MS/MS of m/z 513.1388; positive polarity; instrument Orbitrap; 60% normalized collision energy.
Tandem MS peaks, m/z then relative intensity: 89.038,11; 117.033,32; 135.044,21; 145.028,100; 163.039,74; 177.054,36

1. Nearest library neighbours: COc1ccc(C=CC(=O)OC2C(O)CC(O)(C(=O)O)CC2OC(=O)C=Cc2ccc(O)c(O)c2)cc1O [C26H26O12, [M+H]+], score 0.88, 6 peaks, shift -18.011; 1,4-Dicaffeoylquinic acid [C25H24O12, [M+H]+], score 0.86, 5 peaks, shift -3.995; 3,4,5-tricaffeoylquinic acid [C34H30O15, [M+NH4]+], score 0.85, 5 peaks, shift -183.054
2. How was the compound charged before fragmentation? [M+H-H2O]+
3. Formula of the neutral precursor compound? C26H26O12
4. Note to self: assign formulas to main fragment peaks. 177.054 C10H9O3+; 163.039 C9H7O3+; 145.028 C9H5O2+
5. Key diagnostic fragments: 177.054 = feruloyl acylium; 163.039 = caffeoyl acylium
6. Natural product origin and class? Shikimates and Phenylpropanoids; Phenylpropanoids (C6-C3); Cinnamic acids and derivatives
7. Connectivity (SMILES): COc1cc(C=CC(=O)OC2CC(O)(C(=O)O)CC(O)C2OC(=O)C=Cc2ccc(O)c(O)c2)ccc1O
8. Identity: 4-Caffeoyl-5-feruloylquinic acid
9. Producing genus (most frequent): Coffea
